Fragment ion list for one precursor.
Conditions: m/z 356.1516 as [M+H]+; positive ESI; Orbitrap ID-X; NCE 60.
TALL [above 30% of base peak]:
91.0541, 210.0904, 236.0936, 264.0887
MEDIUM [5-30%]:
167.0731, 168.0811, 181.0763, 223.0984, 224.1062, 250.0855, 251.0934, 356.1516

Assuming [M+H]+, what neutral mass results? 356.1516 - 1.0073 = 355.1443 Da.
Got 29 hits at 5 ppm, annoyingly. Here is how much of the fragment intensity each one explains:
C18H18FN5O2 -0.4 ppm, 100%
C15H22ClF4N3 +1.4 ppm, 91%
C21H17N5O +2.9 ppm, 100%
C13H18F5N5O +3.3 ppm, 91%
Coverage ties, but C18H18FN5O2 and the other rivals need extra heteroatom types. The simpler C21H17N5O is right (+2.9 ppm; RDBE 16).
Observed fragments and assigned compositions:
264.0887 C14H10N5O+, loss of toluene (C7H8)
251.0934 C14H11N4O+, loss of C7H7N
250.0855 C14H10N4O+, loss of C7H8N
236.0936 C13H10N5+, loss of C8H8O
91.0541 C7H7+, loss of C14H11N5O; benzyl/tropylium
Q: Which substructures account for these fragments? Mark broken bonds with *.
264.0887 *N1Cc2cc3c(-c4ccncc4)n[nH]c3cc2NC1=O
251.0934 *Cc1cc2c(-c3ccncc3)n[nH]c2cc1NC(*)=O
250.0855 *Cc1cc2c(-c3ccncc3)n[nH]c2cc1NC(*)=O
91.0541 *Cc1ccccc1
Formula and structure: C21H17N5O; O=C1Nc2cc3[nH]nc(-c4ccncc4)c3cc2CN1Cc1ccccc1
